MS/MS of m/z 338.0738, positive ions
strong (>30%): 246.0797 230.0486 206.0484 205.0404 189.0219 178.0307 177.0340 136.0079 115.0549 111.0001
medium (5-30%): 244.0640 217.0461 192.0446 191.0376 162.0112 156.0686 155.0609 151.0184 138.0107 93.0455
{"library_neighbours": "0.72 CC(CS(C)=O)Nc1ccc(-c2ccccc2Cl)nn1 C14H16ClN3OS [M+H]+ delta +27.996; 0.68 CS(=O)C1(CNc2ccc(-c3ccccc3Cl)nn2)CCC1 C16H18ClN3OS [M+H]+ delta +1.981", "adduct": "[M+H]+", "candidate_formulas": "C12H17ClFN3O3S (+0.6 ppm), C11H16ClN3O7 (-3.4 ppm), C15H16ClN3O2S (+4.0 ppm); 96 CHNOPSFCl formulas within 10 ppm", "formula": "C15H16ClN3O2S", "precursor_ion": "C15H17ClN3O2S+", "rdbe": "9", "groups": "sulfone, benzene ring, aryl chloride", "smiles": "O=S1(=O)CCCC1CNc1ccc(-c2ccccc2Cl)nn1", "instrument": "Bruker timsTOF Pro 2", "collision_energy": "60 eV", "ccs": "177.7"}
